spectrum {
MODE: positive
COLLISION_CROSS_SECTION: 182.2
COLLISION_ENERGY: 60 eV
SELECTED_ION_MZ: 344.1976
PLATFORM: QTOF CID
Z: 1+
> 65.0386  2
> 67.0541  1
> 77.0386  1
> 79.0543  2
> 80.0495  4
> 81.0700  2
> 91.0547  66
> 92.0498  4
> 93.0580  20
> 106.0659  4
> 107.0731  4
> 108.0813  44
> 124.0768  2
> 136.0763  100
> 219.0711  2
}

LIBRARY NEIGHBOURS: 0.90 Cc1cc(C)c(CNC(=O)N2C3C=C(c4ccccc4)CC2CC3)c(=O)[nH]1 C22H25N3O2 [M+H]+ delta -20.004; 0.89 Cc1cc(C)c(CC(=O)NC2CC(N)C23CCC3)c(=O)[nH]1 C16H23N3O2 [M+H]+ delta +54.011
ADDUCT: [M+H]+
NEUTRAL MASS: 343.1896
FORMULA: C19H25N3O3
FRAGMENTS: 136.0763 C8H10NO+, 108.0813 C7H10N+, 91.0547 C7H7+
DIAGNOSTIC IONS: 91.0547 = benzyl/tropylium
NAME: 3-benzyl-1-[(4,6-dimethyl-2-oxo-1,2-dihydropyridin-3-yl)methyl]-3-(2-methoxyethyl)urea
SMILES: C(=O)(NCc1c(C)cc(C)[nH]c1=O)N(CCOC)Cc1ccccc1
